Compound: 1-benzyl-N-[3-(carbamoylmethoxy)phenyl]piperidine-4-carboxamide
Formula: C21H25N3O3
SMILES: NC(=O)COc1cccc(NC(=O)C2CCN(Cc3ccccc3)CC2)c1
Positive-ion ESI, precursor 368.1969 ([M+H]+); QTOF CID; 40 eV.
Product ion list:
• 202.123 37 C13H16NO+
• 174.128 9 C12H16N+
• 112.076 4 C6H10NO+
• 91.055 100 C7H7+
• 84.081 2 C5H10N+
• 82.066 4 C5H8N+
Collision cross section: 187.8
